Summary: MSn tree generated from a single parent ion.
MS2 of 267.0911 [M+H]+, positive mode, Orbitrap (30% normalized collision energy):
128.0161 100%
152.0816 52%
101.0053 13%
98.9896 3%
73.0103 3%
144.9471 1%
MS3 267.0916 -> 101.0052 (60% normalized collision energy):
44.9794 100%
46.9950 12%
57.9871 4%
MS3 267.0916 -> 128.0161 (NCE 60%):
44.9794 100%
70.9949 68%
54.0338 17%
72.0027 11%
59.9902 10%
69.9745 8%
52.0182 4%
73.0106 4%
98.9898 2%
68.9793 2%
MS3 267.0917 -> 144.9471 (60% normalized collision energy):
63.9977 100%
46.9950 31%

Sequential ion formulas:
C11H15N4O2S+ -(C6H9N3O)-> C5H6NOS+
Formula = C11H14N4O2S
Smiles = COc1nscc1CN(C)c1nccc(CO)n1
